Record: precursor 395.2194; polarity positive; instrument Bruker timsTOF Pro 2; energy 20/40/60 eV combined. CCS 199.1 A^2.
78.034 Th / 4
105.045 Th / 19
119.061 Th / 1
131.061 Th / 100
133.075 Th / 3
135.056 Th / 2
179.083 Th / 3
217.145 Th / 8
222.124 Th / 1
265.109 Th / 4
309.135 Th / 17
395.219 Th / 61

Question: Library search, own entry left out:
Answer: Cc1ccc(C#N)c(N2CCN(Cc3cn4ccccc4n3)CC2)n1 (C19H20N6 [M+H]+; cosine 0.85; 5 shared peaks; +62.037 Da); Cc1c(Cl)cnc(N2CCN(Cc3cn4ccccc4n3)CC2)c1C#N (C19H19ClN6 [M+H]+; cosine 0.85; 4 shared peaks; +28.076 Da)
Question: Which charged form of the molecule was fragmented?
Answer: [M+H]+
Question: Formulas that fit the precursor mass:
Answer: C21H26N6O2 (+1.0 ppm), C17H31FN2O7 (+1.5 ppm), C19H36FO3PS (+3.7 ppm); 65 CHNOPSFCl formulas within 10 ppm
Question: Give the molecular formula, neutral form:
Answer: C21H26N6O2
Question: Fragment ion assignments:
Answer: 217.145 C12H17N4+; 131.061 C8H7N2+; 105.045 C6H5N2+; 78.034 C5H4N+
Question: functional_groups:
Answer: amide, tertiary amine, pyridine, piperazine, imidazole, pyrazole
Question: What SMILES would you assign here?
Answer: C1c2c(C(=O)N3CCN(Cc4cn5ccccc5n4)CC3)n[nH]c2C(C)OC1C
